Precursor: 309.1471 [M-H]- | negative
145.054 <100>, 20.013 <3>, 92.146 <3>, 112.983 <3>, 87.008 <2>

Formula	C16H18N6O
Smiles	CCCn1cc(C(=O)Nc2cccc(-c3nncn3C)c2)cn1
Instrument	Bruker timsTOF Pro 2
Collision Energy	60 eV
Ccs	187.9
